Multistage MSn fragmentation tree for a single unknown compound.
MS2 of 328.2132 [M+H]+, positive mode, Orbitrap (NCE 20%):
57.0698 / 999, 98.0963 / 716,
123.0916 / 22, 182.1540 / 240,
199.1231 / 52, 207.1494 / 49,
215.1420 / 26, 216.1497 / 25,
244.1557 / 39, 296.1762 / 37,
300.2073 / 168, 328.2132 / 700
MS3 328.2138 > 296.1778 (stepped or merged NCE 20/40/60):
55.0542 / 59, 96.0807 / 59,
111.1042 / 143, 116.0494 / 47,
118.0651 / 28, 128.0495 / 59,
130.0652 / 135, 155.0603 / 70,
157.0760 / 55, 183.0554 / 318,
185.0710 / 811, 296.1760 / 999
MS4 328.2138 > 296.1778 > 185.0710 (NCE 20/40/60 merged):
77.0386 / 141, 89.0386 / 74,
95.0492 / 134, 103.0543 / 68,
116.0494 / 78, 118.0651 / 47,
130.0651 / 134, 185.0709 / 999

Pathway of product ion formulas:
C18H26N5O+ -(H4N2)-> C18H22N3O+
- Provide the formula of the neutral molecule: C18H25N5O
- Give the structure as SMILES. CC(C)(C)C(=O)N1CCC(Cn2cc(-c3ccccn3)nn2)CC1
